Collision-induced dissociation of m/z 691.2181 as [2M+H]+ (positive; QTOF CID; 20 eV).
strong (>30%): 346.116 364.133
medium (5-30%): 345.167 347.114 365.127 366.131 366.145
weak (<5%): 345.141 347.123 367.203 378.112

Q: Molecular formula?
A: C15H23NO4S2
Q: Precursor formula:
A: C30H47N2O8S4+
Q: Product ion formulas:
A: 346.116 C15H24NO4S2+
Q: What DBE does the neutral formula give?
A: 5
